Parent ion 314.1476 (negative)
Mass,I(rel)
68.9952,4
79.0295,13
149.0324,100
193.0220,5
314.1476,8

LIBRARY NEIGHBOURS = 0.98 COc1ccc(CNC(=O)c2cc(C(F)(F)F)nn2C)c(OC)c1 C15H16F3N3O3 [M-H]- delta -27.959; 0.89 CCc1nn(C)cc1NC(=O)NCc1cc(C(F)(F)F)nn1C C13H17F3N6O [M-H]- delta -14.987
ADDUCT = [M-H]-
FORMULA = C15H20F3N3O
FRAGMENTS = 79.0295 C4H3N2-; 68.9952 CF3-
SMILES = CC(NC(=O)c1cc(C(F)(F)F)nn1C)C1CC2CCC1C2
INSTRUMENT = Orbitrap ID-X
COLLISION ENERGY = NCE 30%
